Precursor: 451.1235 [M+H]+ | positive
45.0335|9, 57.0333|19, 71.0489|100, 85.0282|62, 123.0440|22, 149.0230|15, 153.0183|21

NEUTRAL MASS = 450.1162
FORMULA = C21H22O11
FRAGMENTS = 123.0440 C7H7O2+; 85.0282 C4H5O2+; 71.0489 C4H7O+
CLASS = Flavonoids / Flavonoid glycosides
NP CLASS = Shikimates and Phenylpropanoids; Flavonoids; Dihydroflavonols
SMILES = CC1OC(OC2C(=O)c3c(O)cc(O)cc3OC2c2ccc(O)c(O)c2)C(O)C(O)C1O
NAME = Astilbin
INSTRUMENT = Orbitrap ID-X
COLLISION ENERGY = NCE 60%
